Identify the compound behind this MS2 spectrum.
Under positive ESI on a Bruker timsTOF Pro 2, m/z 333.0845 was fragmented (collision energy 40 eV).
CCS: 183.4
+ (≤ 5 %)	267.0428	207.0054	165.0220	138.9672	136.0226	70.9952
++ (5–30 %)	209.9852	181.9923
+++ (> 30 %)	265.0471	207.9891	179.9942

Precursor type [M+H]+; M(neutral) = 333.0845 - 1.0073 = 332.0772 Da.
Candidate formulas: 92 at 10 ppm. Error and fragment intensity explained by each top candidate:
C12H17FN4O2S2 -1.4 ppm, 97%
C15H16N4OS2 +2.0 ppm, 100%
C10H11F3N8S -2.2 ppm, 93%
C13H21N2O2PS2 -3.0 ppm, 93%
Rather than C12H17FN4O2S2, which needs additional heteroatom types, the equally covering C15H16N4OS2 is selected (+2.0 ppm, RDBE 10).
Interpretation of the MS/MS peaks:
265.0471 C12H13N2OS2+, loss of C3H4N2
207.9891 C9H6NOS2+, loss of C6H11N3
179.9942 C8H6NS2+, loss of C7H11N3O
Parts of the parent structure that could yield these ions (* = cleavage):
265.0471 *CC(C)NC(=O)c1sc(-c2ccsc2)nc1C
207.9891 *C(=O)c1sc(-c2ccsc2)nc1C
179.9942 *c1sc(-c2ccsc2)nc1C
Conclusion: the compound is C(=O)(NC(C)Cn1ccnc1)c1sc(-c2ccsc2)nc1C, formula C15H16N4OS2.
No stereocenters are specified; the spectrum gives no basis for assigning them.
